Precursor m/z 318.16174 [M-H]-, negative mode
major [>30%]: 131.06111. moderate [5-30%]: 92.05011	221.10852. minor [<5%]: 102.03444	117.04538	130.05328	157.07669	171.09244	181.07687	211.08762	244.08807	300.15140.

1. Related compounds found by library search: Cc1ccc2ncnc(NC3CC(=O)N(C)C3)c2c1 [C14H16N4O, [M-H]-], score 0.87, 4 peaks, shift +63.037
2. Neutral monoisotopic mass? 319.1685
3. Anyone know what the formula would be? C20H21N3O
4. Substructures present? ketone; aniline nitrogen; benzene ring; pyridine
5. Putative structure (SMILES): CC1(C)CC(=O)C2=C(C1)Nc1ccccc1NC2c1ccccn1
6. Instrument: Orbitrap ID-X
7. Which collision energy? NCE 60%
